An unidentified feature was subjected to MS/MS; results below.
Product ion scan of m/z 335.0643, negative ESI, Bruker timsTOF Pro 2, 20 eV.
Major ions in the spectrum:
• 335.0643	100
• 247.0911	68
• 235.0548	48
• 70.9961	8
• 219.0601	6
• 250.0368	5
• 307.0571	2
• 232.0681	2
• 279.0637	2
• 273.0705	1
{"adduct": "[M-H]-", "formula": "C14H16N4O2S2", "smiles": "CNC(=O)c1c(NC(=O)c2snnc2C)sc2c1CCCC2", "name": "4-methyl-N-[3-(methylcarbamoyl)-4,5,6,7-tetrahydro-1-benzothiophen-2-yl]-1,2,3-thiadiazole-5-carboxamide"}
